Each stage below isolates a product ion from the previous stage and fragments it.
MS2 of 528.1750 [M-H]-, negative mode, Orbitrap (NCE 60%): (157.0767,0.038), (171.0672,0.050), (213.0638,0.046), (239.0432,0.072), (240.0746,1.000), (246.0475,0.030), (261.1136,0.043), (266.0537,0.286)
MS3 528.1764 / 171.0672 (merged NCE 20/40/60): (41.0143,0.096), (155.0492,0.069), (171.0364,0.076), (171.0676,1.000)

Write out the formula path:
C28H21F3N7O-, minus C19H14F3N3O gives C9H7N4-
Q: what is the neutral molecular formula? C28H22F3N7O. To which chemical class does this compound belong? Benzenoids > Benzene and substituted derivatives > Anilides. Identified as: Nilotinib. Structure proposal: Cc1cn(-c2cc(NC(=O)c3ccc(C)c(Nc4nccc(-c5cccnc5)n4)c3)cc(C(F)(F)F)c2)cn1.
